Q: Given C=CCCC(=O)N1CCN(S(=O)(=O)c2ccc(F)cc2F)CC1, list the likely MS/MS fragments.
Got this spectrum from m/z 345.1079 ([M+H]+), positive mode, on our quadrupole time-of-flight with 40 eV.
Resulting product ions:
S 30-100%: 85.076 [C4H9N2+] 86.084 [C4H10N2+] 263.066 [C10H13F2N2O2S+]
M 5-30%: 176.982 [C6H3F2O2S+]
W 0-5%: 83.050 [C5H7O+] 83.061 [C4H7N2+] 112.063 [C5H8N2O+] 113.020 [C6H3F2+] 113.083 [C6H11NO+] 114.092 [C6H12NO+] 129.016 265.062
